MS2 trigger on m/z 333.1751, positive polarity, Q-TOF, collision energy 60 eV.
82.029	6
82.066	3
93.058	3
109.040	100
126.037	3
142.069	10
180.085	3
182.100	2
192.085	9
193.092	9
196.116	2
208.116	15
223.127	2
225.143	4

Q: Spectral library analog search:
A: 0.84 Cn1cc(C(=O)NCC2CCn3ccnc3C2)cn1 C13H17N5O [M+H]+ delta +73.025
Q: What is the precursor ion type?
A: [M+H]+
Q: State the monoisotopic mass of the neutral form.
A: 332.1671
Q: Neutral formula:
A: C17H24N4OS
Q: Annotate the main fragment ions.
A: 208.116 C12H18NS+; 193.092 C11H15NS+; 192.085 C11H14NS+; 142.069 C7H12NS+; 109.040 C5H5N2O+
Q: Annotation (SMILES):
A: Cc1[nH]ncc1C(=O)N1CCC(c2nc(C(C)(C)C)cs2)CC1
